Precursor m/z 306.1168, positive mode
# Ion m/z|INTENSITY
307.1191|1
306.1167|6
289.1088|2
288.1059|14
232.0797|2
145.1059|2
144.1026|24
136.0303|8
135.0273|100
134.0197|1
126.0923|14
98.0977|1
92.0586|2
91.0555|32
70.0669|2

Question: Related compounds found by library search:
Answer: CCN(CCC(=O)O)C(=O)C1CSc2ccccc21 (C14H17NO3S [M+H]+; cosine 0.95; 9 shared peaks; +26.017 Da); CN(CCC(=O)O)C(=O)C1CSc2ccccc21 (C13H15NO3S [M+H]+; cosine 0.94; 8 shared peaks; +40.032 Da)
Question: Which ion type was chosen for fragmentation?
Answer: [M+H]+
Question: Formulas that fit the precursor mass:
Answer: C11H22F3NOS2 (+0.1 ppm), C16H19NO3S (+3.1 ppm), C10H20N5O2PS (+6.5 ppm), C13H17F2NO5 (+6.7 ppm); 38 CHNOPSFCl formulas within 10 ppm
Question: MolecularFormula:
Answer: C16H19NO3S
Question: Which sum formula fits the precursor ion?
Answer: C16H20NO3S+
Question: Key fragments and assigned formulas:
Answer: 144.1026 C7H14NO2+, 135.0273 C8H7S+, 91.0555 C7H7+
Question: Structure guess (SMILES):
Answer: CC(CN(C(=O)C1CSc2ccccc21)C1CC1)C(=O)O
Question: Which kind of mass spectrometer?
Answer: Bruker timsTOF Pro 2
Question: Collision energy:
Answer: stepped 20/40/60 eV
Question: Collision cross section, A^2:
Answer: 165.3
